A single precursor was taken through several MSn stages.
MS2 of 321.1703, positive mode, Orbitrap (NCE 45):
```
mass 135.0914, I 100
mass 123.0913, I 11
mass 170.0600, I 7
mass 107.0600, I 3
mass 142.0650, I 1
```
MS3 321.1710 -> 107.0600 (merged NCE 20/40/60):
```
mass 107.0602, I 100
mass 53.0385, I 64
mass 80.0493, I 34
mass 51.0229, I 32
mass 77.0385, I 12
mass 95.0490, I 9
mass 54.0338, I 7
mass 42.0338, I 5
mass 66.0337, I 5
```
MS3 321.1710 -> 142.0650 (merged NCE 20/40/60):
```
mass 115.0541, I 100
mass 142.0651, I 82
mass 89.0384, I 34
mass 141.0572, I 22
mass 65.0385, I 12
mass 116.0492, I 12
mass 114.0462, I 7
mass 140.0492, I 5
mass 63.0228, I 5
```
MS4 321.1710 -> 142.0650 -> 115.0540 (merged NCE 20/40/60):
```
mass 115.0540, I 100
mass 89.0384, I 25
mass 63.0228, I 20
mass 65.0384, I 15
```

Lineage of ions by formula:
C19H21N4O+ -(C13H14N2O)-> C6H7N2+
C19H21N4O+ -(C9H13N3O)-> C10H8N+ -(CHN)-> C9H7+
Name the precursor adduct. [M+H]+. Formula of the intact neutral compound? C19H20N4O. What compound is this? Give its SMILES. O=C(NCc1cnn2c1CCCC2)c1ccc(-n2cccc2)cc1.
